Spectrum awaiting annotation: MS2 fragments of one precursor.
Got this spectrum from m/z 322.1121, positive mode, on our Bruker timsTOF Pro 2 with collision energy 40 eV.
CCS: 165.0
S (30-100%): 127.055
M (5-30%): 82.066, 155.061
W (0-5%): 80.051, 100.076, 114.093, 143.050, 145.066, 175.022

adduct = [M+H]+
formula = C16H19NO4S
smiles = COC1CC(CO)N(S(=O)(=O)c2cccc3ccccc23)C1
